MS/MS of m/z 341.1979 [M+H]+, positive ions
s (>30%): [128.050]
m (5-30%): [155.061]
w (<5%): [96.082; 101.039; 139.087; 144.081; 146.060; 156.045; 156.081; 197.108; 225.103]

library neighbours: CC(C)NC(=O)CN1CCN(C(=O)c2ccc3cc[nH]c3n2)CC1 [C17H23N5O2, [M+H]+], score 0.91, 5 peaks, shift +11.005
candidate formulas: C19H24N4O2 (+2.1 ppm), C12H21FN10O (+6.6 ppm), C24H24N2 (-9.8 ppm); 39 CHNOPSFCl formulas within 10 ppm
formula: C19H24N4O2
rdbe: 10
smiles: C1CC(NC(=O)c2nccc3ccccc23)CCN1CC(=O)N(C)C
instrument: Bruker timsTOF Pro 2
collision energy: 60 eV
ccs: 187.0
